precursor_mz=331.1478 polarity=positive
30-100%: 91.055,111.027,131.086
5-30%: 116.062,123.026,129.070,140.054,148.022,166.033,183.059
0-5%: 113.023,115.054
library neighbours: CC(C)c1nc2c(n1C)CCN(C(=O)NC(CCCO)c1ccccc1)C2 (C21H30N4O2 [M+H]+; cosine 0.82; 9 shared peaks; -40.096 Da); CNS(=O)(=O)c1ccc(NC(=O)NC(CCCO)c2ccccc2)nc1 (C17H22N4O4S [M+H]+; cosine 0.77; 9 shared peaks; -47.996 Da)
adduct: [M+H]+
candidate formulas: C18H22N2O2S (+1.0 ppm), C11H19FN8OS (+5.7 ppm), C14H22N2O7 (-6.6 ppm), C15H23ClF4O (+9.6 ppm); 58 CHNOPSFCl formulas within 10 ppm
formula: C18H22N2O2S
fragments: 183.059 C8H11N2OS+, 166.033 C8H8NOS+, 140.054 C7H10NS+, 131.086 C10H11+, 129.070 C10H9+, 123.026 C7H7S+, 111.027 C6H7S+, 91.055 C7H7+
diagnostic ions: 91.055 = benzyl/tropylium
rdbe: 9
groups: alcohol; urea; benzene ring; thiophene
smiles: O=C(NC(CCCO)c1ccccc1)N1CCc2sccc2C1
name: N-(4-hydroxy-1-phenylbutyl)-4H,5H,6H,7H-thieno[3,2-c]pyridine-5-carboxamide
instrument: Bruker timsTOF Pro 2
collision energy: 40 eV
ccs: 180.4
